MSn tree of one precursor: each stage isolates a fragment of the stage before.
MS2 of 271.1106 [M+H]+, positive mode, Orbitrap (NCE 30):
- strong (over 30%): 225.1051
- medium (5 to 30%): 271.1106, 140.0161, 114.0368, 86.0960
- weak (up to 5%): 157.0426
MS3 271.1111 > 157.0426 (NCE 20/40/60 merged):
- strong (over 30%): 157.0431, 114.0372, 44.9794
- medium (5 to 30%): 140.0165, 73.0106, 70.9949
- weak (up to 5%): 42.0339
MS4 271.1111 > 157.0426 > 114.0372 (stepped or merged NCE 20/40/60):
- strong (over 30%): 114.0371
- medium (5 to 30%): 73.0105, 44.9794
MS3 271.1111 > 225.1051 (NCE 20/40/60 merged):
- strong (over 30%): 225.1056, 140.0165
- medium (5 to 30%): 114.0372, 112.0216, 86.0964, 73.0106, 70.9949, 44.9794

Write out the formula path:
C12H19N2O3S+ -(C6H10O2)-> C6H9N2OS+ -(CHNO)-> C5H8NS+
C12H19N2O3S+ -(CH2O2)-> C11H17N2OS+
1. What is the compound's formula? C12H18N2O3S
2. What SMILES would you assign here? CCC(C)C(NC(=O)c1sc(C)nc1C)C(=O)O
